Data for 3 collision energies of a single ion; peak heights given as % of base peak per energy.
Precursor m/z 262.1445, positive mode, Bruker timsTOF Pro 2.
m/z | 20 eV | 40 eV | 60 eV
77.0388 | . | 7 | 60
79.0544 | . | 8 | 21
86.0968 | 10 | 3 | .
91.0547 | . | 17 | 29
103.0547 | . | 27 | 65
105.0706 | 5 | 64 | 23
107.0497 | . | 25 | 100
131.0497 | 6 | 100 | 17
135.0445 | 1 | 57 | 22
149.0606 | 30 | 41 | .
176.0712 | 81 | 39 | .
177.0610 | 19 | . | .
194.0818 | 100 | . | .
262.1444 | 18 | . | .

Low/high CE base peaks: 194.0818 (C10H12NO3+) / 107.0497 (C7H7O+).
Question: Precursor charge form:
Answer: [M+H]+
Question: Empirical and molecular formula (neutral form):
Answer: C15H19NO3
Question: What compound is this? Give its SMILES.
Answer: N(C(=O)CCc1ccc(C(=O)O)cc1)C1(C)CCC1
Question: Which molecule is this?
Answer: 4-{2-[(1-methylcyclobutyl)carbamoyl]ethyl}benzoic acid
